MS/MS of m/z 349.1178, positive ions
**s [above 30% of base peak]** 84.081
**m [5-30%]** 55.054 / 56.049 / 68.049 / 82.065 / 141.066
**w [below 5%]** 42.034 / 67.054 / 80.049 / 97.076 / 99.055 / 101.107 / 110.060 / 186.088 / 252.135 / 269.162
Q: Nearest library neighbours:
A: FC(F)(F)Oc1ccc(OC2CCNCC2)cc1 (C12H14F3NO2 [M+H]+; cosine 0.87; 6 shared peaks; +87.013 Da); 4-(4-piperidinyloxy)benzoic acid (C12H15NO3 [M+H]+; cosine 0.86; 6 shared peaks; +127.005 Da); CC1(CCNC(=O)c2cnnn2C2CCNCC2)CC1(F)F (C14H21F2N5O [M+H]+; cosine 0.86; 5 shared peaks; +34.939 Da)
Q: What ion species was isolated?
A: [M+H]+
Q: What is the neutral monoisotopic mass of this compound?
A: 348.1104
Q: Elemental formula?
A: C12H20N4O6S
Q: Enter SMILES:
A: O=C1N2CC(CCC2C(=O)NC2CCNCC2)N1OS(=O)(=O)O
Q: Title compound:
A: Relebactam
Q: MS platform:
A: Orbitrap ID-X
Q: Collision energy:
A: NCE 60%
